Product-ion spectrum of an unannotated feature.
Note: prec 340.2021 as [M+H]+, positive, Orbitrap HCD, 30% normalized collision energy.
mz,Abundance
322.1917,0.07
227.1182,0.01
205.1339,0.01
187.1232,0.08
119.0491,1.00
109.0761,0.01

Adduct [M+H]+ -> M = 340.2021 - 1.0073 = 339.1948 Da
My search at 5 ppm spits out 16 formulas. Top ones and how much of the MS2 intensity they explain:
C20H25N3O2 +0.4 ppm, 100%
C17H26FN3O3 -2.9 ppm, 99%
C15H26ClN7 +3.0 ppm, 94%
Assigned: C20H25N3O2; ppm error +0.4; rings + double bonds 10.
Main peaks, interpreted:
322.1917 C20H24N3O+, loss of water (H2O)
187.1232 C12H15N2+, loss of C8H11NO2
119.0491 C8H7O+, loss of C12H19N3O
Superclass/class: Benzenoids > Benzene and substituted derivatives > Anilides
In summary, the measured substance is Cc1ccc(C(=O)NCCCCCC(=O)Nc2ccccc2N)cc1, of composition C20H25N3O2.
